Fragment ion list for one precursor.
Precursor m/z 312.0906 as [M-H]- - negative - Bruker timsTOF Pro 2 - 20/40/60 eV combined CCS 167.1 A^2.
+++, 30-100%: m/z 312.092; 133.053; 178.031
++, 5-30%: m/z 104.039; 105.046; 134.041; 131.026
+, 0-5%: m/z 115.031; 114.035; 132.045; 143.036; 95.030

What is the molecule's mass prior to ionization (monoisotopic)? 313.0975. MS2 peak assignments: 178.031 C9H5FNO2-; 134.041 C8H5FN-. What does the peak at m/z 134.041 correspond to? C8H5FN-. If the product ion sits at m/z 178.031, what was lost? C6H6N4. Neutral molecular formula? C15H12FN5O2. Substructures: amide; benzene ring; aryl fluoride. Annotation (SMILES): c1cc(NC(=O)CNC(=O)c2cccc(F)c2)cc2nn[nH]c12.
